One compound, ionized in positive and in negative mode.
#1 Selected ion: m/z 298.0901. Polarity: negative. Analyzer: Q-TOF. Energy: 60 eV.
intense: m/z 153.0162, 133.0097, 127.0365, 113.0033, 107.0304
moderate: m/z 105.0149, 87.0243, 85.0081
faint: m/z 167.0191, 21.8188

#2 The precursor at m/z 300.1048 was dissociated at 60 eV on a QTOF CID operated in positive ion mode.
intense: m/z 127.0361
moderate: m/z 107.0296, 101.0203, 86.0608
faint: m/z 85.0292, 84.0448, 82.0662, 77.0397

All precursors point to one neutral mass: 299.0974 from 298.0901 as [M-H]-, 299.0975 from 300.1048 as [M+H]+.
Formula	C14H15F2NO4
Fragments	from the [M-H]- precursor, 153.0162 C8H3F2O-, 133.0097 C8H2FO-, 127.0365 C7H5F2-, 113.0033 C8HO-, 107.0304 C7H4F-
Smiles	O=C(O)CC1CN(C(=O)Cc2cc(F)ccc2F)CCO1
Name	2-{4-[2-(2,5-difluorophenyl)acetyl]morpholin-2-yl}acetic acid
